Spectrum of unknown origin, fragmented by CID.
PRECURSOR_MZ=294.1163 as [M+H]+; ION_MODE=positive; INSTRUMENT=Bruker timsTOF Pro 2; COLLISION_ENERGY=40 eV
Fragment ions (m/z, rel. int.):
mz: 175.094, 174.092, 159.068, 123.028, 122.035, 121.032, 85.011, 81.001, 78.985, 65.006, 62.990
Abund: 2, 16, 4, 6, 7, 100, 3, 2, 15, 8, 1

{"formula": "C15H19NO3S", "smiles": "CCc1cc(OCCCS(C)(=O)=O)c2ccccc2n1", "name": "2-ethyl-4-(3-methanesulfonylpropoxy)quinoline"}
